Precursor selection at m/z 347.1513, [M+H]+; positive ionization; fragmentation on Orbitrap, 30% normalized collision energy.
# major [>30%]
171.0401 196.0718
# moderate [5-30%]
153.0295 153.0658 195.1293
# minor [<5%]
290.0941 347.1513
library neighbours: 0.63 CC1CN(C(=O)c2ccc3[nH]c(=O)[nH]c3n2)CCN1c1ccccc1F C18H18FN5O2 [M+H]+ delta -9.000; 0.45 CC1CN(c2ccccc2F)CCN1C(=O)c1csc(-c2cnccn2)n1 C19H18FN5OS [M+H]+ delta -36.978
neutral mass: 346.1441
candidate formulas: C17H19FN4O3 (-0.3 ppm), C16H27Cl2F3 (-0.5 ppm), C14H23ClF4N2O (+1.5 ppm), C19H23ClN2O2 (-2.3 ppm), C11H25Cl2FN6O (-3.1 ppm); 38 CHNOPSFCl formulas within 5 ppm
formula: C17H19FN4O3
smiles: CC1CN(c2cccc(F)c2)CCN1C(=O)c1cn(C)c(=O)[nH]c1=O
